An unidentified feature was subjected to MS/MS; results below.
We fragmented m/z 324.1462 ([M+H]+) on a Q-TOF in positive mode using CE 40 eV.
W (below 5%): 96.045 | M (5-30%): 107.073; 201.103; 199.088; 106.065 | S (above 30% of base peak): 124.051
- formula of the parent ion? C17H18N5O2+
- From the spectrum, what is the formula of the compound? C17H17N5O2
- How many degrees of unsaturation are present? 12
- Putative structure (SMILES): CN(C(=O)c1cnn(C)c1N)c1ccc(Oc2ccccn2)cc1
